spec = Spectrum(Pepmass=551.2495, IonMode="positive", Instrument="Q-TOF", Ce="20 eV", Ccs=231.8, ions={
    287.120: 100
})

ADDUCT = [2M+Na]+
FORMULA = C14H20N2OS
FRAGMENTS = 287.120 C14H20N2NaOS+
